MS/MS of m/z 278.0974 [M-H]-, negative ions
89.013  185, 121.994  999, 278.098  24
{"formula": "C13H17N3O2S", "smiles": "s1ccc(C#N)c1NC(=O)CN1CC(C)OCC1C", "instrument": "Bruker timsTOF Pro 2", "collision_energy": "40 eV", "ccs": "164.9"}
